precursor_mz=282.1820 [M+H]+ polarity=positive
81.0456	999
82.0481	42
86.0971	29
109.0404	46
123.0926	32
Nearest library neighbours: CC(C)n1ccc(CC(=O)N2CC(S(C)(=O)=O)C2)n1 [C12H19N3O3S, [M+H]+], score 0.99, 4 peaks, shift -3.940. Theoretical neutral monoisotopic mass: 281.1739. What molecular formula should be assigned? C14H23N3O3. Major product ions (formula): 123.0926 C7H11N2+, 109.0404 C5H5N2O+, 81.0456 C4H5N2+. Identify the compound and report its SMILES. C(=O)(Cc1ccn(C(C)C)n1)NC(C(=O)O)C(C)CC. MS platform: Bruker timsTOF Pro 2. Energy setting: 60 eV. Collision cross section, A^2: 171.7.
